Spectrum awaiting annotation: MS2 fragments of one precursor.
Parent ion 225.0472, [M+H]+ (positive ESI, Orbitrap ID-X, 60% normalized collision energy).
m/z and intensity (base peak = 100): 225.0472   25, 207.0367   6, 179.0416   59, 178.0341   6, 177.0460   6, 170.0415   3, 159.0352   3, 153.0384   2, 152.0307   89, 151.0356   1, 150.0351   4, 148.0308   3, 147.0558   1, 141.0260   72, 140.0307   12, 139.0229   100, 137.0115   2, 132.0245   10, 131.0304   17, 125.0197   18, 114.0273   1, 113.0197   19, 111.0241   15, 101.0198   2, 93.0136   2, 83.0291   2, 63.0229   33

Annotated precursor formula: C10H7F2N2O2+. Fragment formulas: 207.0367 C10H5F2N2O+, 179.0416 C9H5F2N2+, 178.0341 C9H4F2N2+, 177.0460 C9H6FN2O+, 159.0352 C9H4FN2+, 113.0197 C6H3F2+. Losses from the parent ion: H2O (water) to 207.0367, CH2O2 (formic acid (or H2O + CO)) to 179.0416. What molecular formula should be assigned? C10H6F2N2O2. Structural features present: carboxylic acid, benzene ring, pyrazole, aryl fluoride. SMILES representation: O=C(O)c1ccn(-c2c(F)cccc2F)n1.
